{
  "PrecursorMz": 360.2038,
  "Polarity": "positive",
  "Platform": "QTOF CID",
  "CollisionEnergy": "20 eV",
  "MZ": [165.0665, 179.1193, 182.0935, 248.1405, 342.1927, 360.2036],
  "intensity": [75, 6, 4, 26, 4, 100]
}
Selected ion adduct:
[M+H]+
Give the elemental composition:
C18H25N5O3
Enter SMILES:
CCn1cc(OC2CCCC2NC(=O)c2nn3c(c2C)OCCC3)cn1
